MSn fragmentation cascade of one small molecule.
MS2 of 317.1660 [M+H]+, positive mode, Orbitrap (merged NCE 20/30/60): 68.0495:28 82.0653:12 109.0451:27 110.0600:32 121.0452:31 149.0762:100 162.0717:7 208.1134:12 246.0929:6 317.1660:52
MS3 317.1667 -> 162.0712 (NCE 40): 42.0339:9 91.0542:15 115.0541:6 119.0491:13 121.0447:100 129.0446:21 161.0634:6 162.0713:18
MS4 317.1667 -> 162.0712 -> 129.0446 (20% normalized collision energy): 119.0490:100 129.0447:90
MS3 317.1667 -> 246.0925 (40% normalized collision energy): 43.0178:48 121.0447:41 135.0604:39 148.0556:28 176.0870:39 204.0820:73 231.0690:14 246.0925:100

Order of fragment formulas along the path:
C18H22FN2O2+ -(C8H13NO2)-> C10H9FN+
formula	C18H21FN2O2
smiles	Cc1noc(C)c1CN(C)C(=O)C1(c2cccc(F)c2)CCC1
